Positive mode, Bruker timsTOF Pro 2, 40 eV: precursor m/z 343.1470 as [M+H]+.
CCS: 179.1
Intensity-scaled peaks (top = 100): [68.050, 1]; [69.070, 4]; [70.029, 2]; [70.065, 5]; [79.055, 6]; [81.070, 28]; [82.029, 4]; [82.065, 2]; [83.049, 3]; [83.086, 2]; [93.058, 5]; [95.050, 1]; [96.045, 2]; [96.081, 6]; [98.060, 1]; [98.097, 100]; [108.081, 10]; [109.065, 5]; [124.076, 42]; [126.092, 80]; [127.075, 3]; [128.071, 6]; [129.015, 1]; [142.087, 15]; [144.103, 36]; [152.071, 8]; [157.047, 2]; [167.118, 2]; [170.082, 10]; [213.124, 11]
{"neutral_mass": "342.1391", "candidate_formulas": "C16H20F2N2O4 (+1.8 ppm), C12H22N8S2 (-3.4 ppm), C9H17F3N8O3 (+6.3 ppm), C14H28ClFN2S2 (+9.0 ppm); 64 CHNOPSFCl formulas within 10 ppm", "formula": "C16H20F2N2O4", "precursor_ion": "C16H21F2N2O4+", "fragments": "126.092 C7H12NO+; 124.076 C7H10NO+; 98.097 C6H12N+", "smiles": "CC1CN(C(=O)NCCOc2ccc(F)cc2F)CCC1C(=O)O"}
